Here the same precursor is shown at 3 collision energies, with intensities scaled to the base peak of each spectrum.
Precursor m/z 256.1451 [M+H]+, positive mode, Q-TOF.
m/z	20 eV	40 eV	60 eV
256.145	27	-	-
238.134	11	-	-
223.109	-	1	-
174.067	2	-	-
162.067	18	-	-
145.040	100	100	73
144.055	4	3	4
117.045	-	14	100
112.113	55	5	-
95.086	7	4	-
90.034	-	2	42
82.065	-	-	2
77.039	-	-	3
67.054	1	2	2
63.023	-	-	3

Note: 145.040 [C8H5N2O+] is the top peak at low CE, replaced by 117.045 [C7H5N2+] once the energy is high.
Formula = C15H17N3O
Smiles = O=C(NCC1(C2CC2)CC1)c1c[nH]c2cccnc12
